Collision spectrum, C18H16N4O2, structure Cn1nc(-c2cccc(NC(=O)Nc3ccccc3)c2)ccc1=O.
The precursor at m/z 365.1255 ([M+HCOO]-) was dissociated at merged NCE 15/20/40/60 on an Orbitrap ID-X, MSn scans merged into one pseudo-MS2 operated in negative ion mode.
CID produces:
Dominant [above 30% of base peak]: 92.0505 [C6H6N-] 200.0827 [C11H10N3O-] 319.1200 [C18H15N4O2-]. Intermediate [5-30%]: 41.0031. Minor [below 5%]: 52.0191 83.0138 117.0459 [C7H5N2-] 185.0594 [C10H7N3O-].
